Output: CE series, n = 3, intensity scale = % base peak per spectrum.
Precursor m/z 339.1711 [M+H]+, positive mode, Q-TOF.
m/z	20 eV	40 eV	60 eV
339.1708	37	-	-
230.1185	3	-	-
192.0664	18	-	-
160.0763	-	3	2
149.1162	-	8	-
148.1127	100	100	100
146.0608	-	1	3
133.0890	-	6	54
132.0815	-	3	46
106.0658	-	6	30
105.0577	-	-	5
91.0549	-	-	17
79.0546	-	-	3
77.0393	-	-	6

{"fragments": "192.0664 C10H10NO3+; 148.1127 C10H14N+; 133.0890 C9H11N+; 132.0815 C9H10N+; 106.0658 C7H8N+; 91.0549 C7H7+", "formula": "C20H22N2O3", "smiles": "CC(C)c1cccc(N2CC(C(=O)Nc3ccccc3O)CC2=O)c1", "name": "N-(2-hydroxyphenyl)-5-oxo-1-[3-(propan-2-yl)phenyl]pyrrolidine-3-carboxamide"}
